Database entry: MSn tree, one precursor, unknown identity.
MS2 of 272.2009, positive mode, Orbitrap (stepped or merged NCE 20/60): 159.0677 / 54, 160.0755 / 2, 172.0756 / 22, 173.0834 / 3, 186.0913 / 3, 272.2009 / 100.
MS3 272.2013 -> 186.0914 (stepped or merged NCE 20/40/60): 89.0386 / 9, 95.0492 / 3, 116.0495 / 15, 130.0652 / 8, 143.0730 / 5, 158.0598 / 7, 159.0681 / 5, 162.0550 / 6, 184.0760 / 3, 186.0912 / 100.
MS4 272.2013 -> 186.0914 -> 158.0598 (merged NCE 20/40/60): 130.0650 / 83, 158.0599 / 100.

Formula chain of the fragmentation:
C18H26NO+ -(C6H14)-> C12H12NO+ -(C2H4)-> C10H8NO+
ADDUCT	[M+H]+
FORMULA	C18H25NO
CLASS	Quinolines and derivatives
SMILES	CCCCCCCCCc1cc(=O)c2ccccc2[nH]1
NAME	2-Nonylquinolin-4(1h)-One
MAIN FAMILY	Rutaceae
